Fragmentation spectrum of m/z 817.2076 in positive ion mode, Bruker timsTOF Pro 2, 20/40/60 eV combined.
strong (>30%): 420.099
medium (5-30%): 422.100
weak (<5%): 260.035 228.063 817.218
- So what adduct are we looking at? [2M+Na]+
- what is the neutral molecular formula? C20H19N3O4S
- SMILES: CC(Sc1nc2ccccc2c(=O)n1C)C(=O)Nc1ccc2c(c1)OCCO2
